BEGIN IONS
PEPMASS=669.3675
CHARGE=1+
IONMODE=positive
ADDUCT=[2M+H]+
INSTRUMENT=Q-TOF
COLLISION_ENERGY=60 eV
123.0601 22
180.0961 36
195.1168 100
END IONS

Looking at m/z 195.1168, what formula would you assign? C15H15+
Elemental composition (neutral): C20H22N4O
What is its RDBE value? 12
Substructures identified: amide, benzene ring
Structure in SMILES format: c1c(C(=O)NC(c2ccccc2C)c2ccccc2C)nnn1CC
What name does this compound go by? N-[bis(2-methylphenyl)methyl]-1-ethyl-1H-1,2,3-triazole-4-carboxamide
